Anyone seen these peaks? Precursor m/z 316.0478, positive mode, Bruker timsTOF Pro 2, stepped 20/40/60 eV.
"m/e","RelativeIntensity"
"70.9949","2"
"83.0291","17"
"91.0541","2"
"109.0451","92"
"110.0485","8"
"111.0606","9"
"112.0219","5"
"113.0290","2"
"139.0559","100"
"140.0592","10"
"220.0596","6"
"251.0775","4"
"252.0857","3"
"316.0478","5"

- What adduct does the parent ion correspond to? [M+H]+
- What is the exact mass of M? 315.0399
- Formula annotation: C13H14FNO3S2
- Identify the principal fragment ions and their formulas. 139.0559 C8H8FO+, 112.0219 C5H6NS+, 111.0606 C7H8F+, 109.0451 C7H6F+, 83.0291 C5H4F+
- Telltale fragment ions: 109.0451 = fluorobenzyl; 91.0541 = benzyl/tropylium
- Which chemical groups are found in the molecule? sulfone, methoxy, benzene ring, thiazole, aryl fluoride
- Structure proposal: COc1ccc(F)cc1CS(=O)(=O)Cc1csc(C)n1
